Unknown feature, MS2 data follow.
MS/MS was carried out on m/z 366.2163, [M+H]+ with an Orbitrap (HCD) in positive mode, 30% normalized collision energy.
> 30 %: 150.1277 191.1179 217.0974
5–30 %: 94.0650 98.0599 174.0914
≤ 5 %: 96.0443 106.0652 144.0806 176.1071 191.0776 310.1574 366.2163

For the [M+H]+ case the neutral comes to 366.2163 - 1.0073 = 365.2090 Da.
Exam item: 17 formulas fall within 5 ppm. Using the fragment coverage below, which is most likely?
C17H27F4N3O 0.0 ppm, 26%
C15H24FN9O +0.7 ppm, 78%
C22H27N3O2 -3.6 ppm, 99%
C13H29FN7O2P -3.9 ppm, 47%
C14H29ClFN7O -4.4 ppm, 47%
m/z 217.0974 is explained by C22H27N3O2 as C12H13N2O2+; no subformula of C15H24FN9O matches it.
Final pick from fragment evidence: C22H27N3O2, at -3.6 ppm, RDBE 11.
Here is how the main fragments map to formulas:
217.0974 C12H13N2O2+, loss of C10H15N
191.1179 C11H15N2O+, loss of C11H13NO
174.0914 C11H12NO+, loss of C11H16N2O
150.1277 C10H16N+, loss of C12H12N2O2
98.0599 C5H8NO+, loss of C17H20N2O
Proposed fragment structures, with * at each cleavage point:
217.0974 *C(=O)NCC1CC(=O)N(c2ccccc2)C1
191.1179 *NC(=O)Nc1ccc(C(C)(C)C)cc1
174.0914 *CC1CC(=O)N(c2ccccc2)C1
150.1277 *Nc1ccc(C(C)(C)C)cc1
Our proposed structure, CC(C)(C)c1ccc(NC(=O)NCC2CC(=O)N(c3ccccc3)C2)cc1, matches the formula C22H27N3O2.
